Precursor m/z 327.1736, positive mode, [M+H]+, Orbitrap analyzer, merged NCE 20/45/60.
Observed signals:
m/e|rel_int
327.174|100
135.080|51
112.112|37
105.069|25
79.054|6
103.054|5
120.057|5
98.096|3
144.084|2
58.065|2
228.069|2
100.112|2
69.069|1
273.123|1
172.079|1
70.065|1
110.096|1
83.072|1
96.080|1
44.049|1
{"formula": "C16H26N2O3S", "smiles": "COc1ccc(CCS(=O)(=O)NCC2CCN(C)CC2)cc1"}
